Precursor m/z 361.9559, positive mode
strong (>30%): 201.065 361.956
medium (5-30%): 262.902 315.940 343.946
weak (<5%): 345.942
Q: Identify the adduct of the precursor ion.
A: [M+H]+
Q: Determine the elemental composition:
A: C9H8BrN5O4S
Q: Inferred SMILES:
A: Cn1nnc(NS(=O)(=O)c2ccc(Br)c(C(=O)O)c2)n1
Q: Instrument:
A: Bruker timsTOF Pro 2
Q: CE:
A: 20 eV
Q: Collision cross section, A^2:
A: 173.0
